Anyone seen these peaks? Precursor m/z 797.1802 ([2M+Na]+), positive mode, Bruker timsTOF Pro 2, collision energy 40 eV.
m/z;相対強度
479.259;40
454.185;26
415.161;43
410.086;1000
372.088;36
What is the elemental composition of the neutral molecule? C17H17ClF3N3O2. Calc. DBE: 9.
